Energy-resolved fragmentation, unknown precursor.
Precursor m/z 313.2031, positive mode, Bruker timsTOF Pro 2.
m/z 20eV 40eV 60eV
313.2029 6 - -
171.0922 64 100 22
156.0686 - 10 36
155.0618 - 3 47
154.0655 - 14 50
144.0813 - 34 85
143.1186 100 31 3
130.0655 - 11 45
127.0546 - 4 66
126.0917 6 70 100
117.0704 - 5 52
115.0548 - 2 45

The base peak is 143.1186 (C7H15N2O+) when the collision energy is low and 126.0917 (C7H12NO+) when it is high.
- Adduct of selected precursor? [M+H]+
- Key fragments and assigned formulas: 171.0922 C11H11N2+; 156.0686 C10H8N2+; 155.0618 C10H7N2+; 154.0655 C11H8N+; 143.1186 C7H15N2O+; 126.0917 C7H12NO+
- Write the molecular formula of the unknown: C18H24N4O
- Resolved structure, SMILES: Cc1cccc(-c2[nH]ncc2CN2CCCC(CC(N)=O)C2)c1
- Putative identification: 2-(1-{[5-(3-methylphenyl)-1H-pyrazol-4-yl]methyl}piperidin-3-yl)acetamide
